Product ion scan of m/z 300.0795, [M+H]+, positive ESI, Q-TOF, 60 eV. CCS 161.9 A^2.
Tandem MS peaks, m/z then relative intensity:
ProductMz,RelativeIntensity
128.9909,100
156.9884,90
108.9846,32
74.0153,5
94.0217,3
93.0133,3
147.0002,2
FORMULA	C14H15ClFNO3
SMILES	CC(CN(C(=O)c1cc(Cl)ccc1F)C1CC1)C(=O)O
